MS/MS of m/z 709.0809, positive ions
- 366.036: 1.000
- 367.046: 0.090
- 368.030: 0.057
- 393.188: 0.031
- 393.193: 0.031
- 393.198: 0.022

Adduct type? [2M+Na]+. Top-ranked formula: C13H14FN3O3S2. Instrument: Bruker timsTOF Pro 2. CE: 20 eV. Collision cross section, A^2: 248.2.
